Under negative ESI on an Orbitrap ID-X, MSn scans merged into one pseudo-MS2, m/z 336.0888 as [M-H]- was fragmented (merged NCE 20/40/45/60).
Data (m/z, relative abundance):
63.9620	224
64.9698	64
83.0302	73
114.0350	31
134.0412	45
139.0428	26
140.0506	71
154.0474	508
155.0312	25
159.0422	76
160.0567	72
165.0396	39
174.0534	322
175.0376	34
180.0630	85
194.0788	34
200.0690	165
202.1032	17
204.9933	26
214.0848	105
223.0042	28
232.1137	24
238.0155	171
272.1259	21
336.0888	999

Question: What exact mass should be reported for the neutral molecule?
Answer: 337.0959
Question: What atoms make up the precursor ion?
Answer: C14H17F3NO3S-
Question: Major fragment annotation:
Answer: 238.0155 C8H7F3NO2S-, 159.0422 C8H6F3-, 63.9620 O2S-
Question: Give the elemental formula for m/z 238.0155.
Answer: C8H7F3NO2S-
Question: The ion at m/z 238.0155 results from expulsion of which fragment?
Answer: C6H10O
Question: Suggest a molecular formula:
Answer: C14H18F3NO3S
Question: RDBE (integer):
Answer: 5
Question: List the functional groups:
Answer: sulfonamide, benzene ring, trifluoromethyl
Question: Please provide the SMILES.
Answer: Cc1cc(C(F)(F)F)ccc1S(=O)(=O)NC1CCCOCC1
